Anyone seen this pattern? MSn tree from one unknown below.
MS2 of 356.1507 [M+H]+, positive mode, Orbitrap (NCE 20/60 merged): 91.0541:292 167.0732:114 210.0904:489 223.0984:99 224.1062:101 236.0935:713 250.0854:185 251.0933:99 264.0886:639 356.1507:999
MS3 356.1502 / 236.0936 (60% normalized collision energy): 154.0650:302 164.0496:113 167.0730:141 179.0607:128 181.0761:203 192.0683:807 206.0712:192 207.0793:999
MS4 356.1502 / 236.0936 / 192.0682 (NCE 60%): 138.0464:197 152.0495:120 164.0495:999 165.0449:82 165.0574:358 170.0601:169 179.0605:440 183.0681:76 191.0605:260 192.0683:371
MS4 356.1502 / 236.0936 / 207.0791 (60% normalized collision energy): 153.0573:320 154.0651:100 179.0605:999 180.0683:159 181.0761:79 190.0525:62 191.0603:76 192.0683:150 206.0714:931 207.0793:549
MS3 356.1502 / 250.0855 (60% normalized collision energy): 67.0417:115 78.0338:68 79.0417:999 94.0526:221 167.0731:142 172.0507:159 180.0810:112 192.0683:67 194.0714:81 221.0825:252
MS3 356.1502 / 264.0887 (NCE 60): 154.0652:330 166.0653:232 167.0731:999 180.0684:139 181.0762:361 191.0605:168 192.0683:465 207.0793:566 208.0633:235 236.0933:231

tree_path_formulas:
C21H18N5O+, minus C8H8O gives C13H10N5+, minus H2N3 gives C13H8N2+
C21H18N5O+, minus C8H8O gives C13H10N5+, minus HN2 gives C13H9N3+
C21H18N5O+, minus C7H8N gives C14H10N4O+
C21H18N5O+, minus C7H8 gives C14H10N5O+
FORMULA	C21H17N5O
SMILES	O=C1Nc2cc3[nH]nc(-c4ccncc4)c3cc2CN1Cc1ccccc1
